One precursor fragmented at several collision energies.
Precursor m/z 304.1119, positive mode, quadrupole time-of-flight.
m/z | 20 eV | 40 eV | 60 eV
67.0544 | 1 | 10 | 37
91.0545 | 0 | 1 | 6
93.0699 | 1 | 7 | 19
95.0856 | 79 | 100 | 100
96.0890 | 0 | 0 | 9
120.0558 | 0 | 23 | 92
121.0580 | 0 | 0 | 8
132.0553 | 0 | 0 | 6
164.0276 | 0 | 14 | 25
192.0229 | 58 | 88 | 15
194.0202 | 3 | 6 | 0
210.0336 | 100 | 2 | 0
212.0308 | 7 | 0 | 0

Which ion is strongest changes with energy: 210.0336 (C8H8N3O2S+) at the low end, 95.0856 (C7H11+) at the high end.
adduct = [M+H]+
fragments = 210.0336 C8H8N3O2S+; 192.0229 C8H6N3OS+; 164.0276 C7H6N3S+; 95.0856 C7H11+; 93.0699 C7H9+; 67.0544 C5H7+
formula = C15H17N3O2S
name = bicyclo[2.2.1]heptan-2-yl 2-(1-methyl-1H-pyrazol-4-yl)-1,3-thiazole-4-carboxylate
smiles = Cn1cc(-c2nc(C(=O)OC3CC4CCC3C4)cs2)cn1
